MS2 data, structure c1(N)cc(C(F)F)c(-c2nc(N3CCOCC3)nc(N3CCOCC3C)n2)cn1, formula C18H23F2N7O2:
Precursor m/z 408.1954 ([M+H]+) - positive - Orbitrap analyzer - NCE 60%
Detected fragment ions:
69.0443 Th / 23
113.0705 Th / 23
148.0501 Th / 14
176.0615 Th / 17
192.0678 Th / 17
262.1094 Th / 26
310.1418 Th / 15
408.1960 Th / 100
